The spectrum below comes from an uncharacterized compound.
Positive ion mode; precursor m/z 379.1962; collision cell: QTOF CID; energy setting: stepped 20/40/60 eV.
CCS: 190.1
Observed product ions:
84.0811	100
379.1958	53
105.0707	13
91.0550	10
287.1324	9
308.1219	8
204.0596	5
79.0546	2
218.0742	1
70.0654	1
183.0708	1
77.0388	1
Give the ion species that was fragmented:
[M+H]+
Elemental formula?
C22H26N4S
Q: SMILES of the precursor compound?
n1nc(CN2CCCC2)n(Cc2ccccc2)c1SCCc1ccccc1
Substance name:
4-benzyl-3-[(2-phenylethyl)sulfanyl]-5-[(pyrrolidin-1-yl)methyl]-4H-1,2,4-triazole
